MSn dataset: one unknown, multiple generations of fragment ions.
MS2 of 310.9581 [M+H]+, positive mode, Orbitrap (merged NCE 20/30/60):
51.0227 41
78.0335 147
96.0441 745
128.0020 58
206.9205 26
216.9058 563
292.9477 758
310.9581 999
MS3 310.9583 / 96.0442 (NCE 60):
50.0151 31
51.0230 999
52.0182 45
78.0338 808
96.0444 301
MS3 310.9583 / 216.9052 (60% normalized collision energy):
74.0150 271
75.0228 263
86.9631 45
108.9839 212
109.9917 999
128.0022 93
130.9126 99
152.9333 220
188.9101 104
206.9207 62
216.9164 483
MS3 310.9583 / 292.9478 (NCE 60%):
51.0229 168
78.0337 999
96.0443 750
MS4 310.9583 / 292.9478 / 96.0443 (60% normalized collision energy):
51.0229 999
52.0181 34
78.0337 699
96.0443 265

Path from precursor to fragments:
C12H9BrClN2O+, minus C5H6N2 gives C7H3BrClO+
C12H9BrClN2O+, minus H2O gives C12H7BrClN2+
Formula	C12H8BrClN2O
Smiles	O=C(Nc1ccccn1)c1cc(Br)ccc1Cl
